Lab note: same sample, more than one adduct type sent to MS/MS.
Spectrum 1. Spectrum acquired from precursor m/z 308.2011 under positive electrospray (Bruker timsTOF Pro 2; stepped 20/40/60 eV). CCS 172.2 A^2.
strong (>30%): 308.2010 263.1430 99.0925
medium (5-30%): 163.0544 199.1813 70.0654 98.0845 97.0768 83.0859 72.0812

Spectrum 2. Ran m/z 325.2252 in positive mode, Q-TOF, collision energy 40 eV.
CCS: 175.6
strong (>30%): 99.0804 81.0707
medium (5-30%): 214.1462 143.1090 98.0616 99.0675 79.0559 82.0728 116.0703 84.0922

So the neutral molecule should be 307.1938 from 308.2011 as [M+H]+, 307.1914 from 325.2252 as [M+NH4]+.
From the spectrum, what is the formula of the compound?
C13H29N3O3S
Major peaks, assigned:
from the [M+NH4]+ precursor, 99.0804 C6H11O+; 98.0616 C5H8NO+; 84.0922 C6H12+; 81.0707 C6H9+
Annotated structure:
C(C(COC)C(C)C)N1CCN(S(=O)(=O)N(C)C)CC1
